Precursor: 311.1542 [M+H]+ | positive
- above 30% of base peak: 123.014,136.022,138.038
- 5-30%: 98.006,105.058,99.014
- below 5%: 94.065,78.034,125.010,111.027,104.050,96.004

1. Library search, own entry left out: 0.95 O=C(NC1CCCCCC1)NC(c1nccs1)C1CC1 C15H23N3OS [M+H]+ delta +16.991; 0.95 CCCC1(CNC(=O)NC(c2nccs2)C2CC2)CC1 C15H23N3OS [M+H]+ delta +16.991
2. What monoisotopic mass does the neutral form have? 310.1463
3. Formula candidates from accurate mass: C14H19F5N2 (+0.3 ppm), C14H22N4O2S (+1.9 ppm), C13H24ClFN2O3 (+3.1 ppm), C11H24Cl2N6 (+9.6 ppm); 30 CHNOPSFCl formulas within 10 ppm
4. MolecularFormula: C14H22N4O2S
5. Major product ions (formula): 138.038 C7H8NS+; 136.022 C7H6NS+; 123.014 C6H5NS+
6. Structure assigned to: 2-({[cyclopropyl(1,3-thiazol-2-yl)methyl]carbamoyl}amino)-N-(2-methylpropyl)acetamide
7. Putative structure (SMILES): CC(C)CNC(=O)CNC(=O)NC(c1nccs1)C1CC1
8. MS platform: Bruker timsTOF Pro 2
9. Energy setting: 60 eV
10. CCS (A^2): 175.0
